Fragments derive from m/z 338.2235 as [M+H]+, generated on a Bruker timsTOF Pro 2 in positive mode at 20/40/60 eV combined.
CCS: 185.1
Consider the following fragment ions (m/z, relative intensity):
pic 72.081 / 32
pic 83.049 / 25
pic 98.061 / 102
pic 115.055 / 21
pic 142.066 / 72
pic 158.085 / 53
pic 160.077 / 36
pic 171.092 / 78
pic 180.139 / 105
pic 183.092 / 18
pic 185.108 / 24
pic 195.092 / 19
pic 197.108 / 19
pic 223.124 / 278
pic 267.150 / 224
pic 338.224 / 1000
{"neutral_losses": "C4H9N (pyrrolidine) to 267.150", "formula": "C21H27N3O", "smiles": "Cc1cc(N2CCC(CC(=O)N3CCCC3)CC2)nc2ccccc12"}
